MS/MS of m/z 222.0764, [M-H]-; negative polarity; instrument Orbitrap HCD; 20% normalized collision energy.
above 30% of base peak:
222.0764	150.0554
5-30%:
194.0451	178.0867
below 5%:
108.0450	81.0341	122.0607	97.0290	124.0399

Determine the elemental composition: C11H13NO4. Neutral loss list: C2H4 (ethylene) to 194.0451; CO2 (carbon dioxide) to 178.0867. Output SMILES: c1(C(=O)NC2(C(=O)O)CCC2)ccoc1C.
